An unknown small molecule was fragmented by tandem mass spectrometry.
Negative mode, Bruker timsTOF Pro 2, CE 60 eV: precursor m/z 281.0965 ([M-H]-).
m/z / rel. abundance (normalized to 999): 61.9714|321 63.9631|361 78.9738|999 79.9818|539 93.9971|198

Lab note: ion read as [M-H]-, so M = 281.0965 + 1.0073 = 282.1038 Da.
Tolerance 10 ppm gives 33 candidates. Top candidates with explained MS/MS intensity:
C13H18N2O3S -0.1 ppm, 100%
C7H19N6O2PS +3.5 ppm, 100%
C10H19FN2O4S -4.2 ppm, 100%
Tie-break: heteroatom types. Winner C13H18N2O3S (-0.1 ppm, RDBE 6); runner-up C7H19N6O2PS needs more element kinds.
The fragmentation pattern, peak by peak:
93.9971 CH4NO2S-, loss of C12H13NO
79.9818 H2NO2S-, loss of C13H15NO
78.9738 HNO2S-, loss of C13H16NO
63.9631 O2S-, loss of C13H17N2O
61.9714 NOS-, loss of C13H17NO2
Proposed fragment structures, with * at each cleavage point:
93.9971 *CS(N)(=O)=O
79.9818 *S(N)(=O)=O
78.9738 *S(N)(=O)=O
Match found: C13H18N2O3S / Cc1cccc(C2(C(=O)NCCS(N)(=O)=O)CC2)c1
